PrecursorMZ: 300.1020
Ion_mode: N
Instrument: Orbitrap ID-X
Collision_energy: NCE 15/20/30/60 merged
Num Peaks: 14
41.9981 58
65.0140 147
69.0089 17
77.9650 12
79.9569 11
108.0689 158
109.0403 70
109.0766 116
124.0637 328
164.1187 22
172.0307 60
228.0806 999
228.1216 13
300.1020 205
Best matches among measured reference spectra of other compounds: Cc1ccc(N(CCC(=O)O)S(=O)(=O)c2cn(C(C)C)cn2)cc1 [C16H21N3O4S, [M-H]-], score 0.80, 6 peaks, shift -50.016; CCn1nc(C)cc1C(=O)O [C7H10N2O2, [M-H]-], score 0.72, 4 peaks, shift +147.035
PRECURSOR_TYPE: [M-H]-
Mass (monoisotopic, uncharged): 301.1096
Give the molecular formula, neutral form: C12H19N3O4S
Precursor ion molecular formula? C12H18N3O4S-
Main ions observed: 228.0806 C9H14N3O2S-, 108.0689 C6H8N2-, 65.0140 C3HN2-
Canonical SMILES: CC(C)c1ncc(S(=O)(=O)N(CCC(=O)O)C2CC2)[nH]1
Best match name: 3-[N-cyclopropyl-2-(propan-2-yl)-1H-imidazole-4-sulfonamido]propanoic acid
